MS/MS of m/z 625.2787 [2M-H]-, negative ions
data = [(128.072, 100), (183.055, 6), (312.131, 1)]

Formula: C17H19N3O3
Precursor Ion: C34H37N6O6-
Fragments: 183.055 C11H7N2O-; 128.072 C6H10NO2-
Name: 1-{2-[4-(1H-pyrazol-1-yl)phenyl]acetyl}piperidine-4-carboxylic acid
Smiles: O=C(O)C1CCN(C(=O)Cc2ccc(-n3cccn3)cc2)CC1
Instrument: Bruker timsTOF Pro 2
Collision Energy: 60 eV
Ccs: 240.0
